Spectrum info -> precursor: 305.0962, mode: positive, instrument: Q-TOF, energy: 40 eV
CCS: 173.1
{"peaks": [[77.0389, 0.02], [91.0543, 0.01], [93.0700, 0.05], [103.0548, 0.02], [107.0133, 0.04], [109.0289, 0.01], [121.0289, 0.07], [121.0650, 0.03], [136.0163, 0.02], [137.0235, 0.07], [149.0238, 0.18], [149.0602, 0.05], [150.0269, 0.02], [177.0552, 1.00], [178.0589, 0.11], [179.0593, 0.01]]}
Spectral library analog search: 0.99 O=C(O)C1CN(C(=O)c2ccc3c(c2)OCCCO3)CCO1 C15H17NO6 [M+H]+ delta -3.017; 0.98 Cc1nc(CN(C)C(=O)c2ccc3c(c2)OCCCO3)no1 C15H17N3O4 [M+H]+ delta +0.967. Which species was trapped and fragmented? [M+H]+. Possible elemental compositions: C8H22ClN4O2PS (-0.1 ppm), C13H10F2N6O (+1.7 ppm), C15H16N2O3S (+2.5 ppm), C10H23Cl2N2O2P (+4.9 ppm); 59 CHNOPSFCl formulas within 10 ppm. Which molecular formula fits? C15H16N2O3S. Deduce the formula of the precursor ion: C15H17N2O3S+. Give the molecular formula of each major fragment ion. 177.0552 C10H9O3+; 149.0238 C8H5O3+; 137.0235 C7H5O3+; 121.0289 C7H5O2+; 93.0700 C7H9+. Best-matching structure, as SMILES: Cc1csc(CNC(=O)c2ccc3c(c2)OCCCO3)n1.
